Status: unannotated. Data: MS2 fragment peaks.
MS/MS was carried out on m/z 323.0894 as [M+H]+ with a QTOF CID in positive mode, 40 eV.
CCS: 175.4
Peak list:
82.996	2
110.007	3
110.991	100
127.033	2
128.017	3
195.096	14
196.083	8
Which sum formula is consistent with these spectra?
C15H18N2O2S2
Predicted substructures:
amide, thiophene
Can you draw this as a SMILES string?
CC(C)C(CNC(=O)c1cccs1)NC(=O)c1cccs1
